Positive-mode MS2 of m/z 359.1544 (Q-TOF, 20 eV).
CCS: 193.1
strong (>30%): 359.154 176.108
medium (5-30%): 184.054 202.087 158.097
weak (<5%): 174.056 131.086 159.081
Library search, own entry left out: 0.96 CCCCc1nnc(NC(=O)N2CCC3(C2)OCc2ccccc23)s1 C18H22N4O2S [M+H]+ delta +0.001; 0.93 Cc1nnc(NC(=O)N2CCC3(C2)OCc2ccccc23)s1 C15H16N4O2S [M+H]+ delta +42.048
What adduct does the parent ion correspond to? [M+H]+
Which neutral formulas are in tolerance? C18H22N4O2S (+2.2 ppm), C11H23FN4O8 (-8.0 ppm), C14H18N10S (+9.7 ppm); 77 CHNOPSFCl formulas within 10 ppm
Assigned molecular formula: C18H22N4O2S
What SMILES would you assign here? CC(C)Cc1nnc(NC(=O)N2CCC3(C2)OCc2ccccc23)s1
Known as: N-[5-(2-methylpropyl)-1,3,4-thiadiazol-2-yl]-3H-spiro[2-benzofuran-1,3'-pyrrolidine]-1'-carboxamide
